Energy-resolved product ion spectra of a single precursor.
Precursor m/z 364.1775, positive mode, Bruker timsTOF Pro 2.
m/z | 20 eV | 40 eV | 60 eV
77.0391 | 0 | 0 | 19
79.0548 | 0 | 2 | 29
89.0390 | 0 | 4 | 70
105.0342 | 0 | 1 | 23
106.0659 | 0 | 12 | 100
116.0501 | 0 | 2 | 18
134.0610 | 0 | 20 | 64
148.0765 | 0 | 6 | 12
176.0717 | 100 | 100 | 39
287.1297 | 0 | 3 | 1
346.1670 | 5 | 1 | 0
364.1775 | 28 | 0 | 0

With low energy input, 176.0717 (C10H10NO2+) is the prominent product ion; with high energy input, 106.0659 (C7H8N+) is.
Which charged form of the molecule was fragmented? [M+H]+. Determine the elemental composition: C20H21N5O2. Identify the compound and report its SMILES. C(=O)(Nc1ccccc1-c1nc(CC)n[nH]1)c1ccc(CNC(C)=O)cc1.
